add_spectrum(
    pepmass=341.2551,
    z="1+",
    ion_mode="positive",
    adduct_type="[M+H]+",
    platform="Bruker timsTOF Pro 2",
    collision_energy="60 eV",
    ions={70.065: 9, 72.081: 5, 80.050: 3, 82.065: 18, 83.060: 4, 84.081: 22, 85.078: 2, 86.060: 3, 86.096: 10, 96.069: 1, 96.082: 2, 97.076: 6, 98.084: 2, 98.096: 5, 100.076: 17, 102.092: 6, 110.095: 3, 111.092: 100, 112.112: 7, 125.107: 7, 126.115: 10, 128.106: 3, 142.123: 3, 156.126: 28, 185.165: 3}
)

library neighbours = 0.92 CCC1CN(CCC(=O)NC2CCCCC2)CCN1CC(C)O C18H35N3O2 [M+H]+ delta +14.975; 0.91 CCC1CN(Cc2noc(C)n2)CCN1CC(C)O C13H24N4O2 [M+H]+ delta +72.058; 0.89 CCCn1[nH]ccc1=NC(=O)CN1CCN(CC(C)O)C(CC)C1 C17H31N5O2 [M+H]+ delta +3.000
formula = C17H32N4O3
smiles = CCC1CN(CC(=O)NC2CCCCNC2=O)CCN1CC(C)O
